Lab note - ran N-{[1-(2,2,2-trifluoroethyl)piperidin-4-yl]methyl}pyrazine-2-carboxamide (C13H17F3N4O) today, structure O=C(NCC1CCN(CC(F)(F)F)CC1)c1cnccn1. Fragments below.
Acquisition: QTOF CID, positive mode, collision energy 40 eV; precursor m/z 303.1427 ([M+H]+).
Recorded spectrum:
69.070	4	C5H9+
79.029	16	C4H3N2+
79.054	2	C6H7+
81.070	5	C6H9+
92.031	4	C3H4F2N+
107.024	21	C5H3N2O+
110.022	4	C3H3F3N+
112.037	16	C3H5F3N+
126.053	18	C4H7F3N+
136.051	14	C6H6N3O+
138.052	11	C5H7F3N+
151.059	2
152.068	6	C6H9F3N+
178.084	4	C8H11F3N+
180.100	100	C8H13F3N+
Collision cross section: 161.7
